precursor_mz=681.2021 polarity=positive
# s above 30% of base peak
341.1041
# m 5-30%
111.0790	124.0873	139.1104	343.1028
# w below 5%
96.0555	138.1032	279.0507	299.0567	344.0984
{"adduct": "[2M+H]+", "formula": "C15H15F3N4S", "fragments": "341.1041 C15H16F3N4S+; 299.0567 C12H10F3N4S+; 124.0873 C6H10N3+", "rdbe": "9", "smiles": "CCCn1c(C)nnc1CSc1ccc(C#N)c(C(F)(F)F)c1", "name": "4-{[(5-methyl-4-propyl-4H-1,2,4-triazol-3-yl)methyl]sulfanyl}-2-(trifluoromethyl)benzonitrile", "instrument": "Bruker timsTOF Pro 2", "collision_energy": "stepped 20/40/60 eV", "ccs": "233.8"}
